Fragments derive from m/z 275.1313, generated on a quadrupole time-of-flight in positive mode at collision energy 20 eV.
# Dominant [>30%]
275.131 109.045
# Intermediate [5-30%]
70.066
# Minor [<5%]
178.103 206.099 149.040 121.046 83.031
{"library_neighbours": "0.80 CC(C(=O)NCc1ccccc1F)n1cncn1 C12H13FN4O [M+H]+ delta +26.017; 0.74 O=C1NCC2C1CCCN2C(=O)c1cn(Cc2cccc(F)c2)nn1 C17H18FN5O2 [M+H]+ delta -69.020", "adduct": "[M+H]+", "neutral_mass": "274.1230", "formula": "C14H15FN4O", "rdbe": "9", "smiles": "C(=O)(Cn1ccnn1)N(Cc1ccc(F)cc1)C1CC1"}
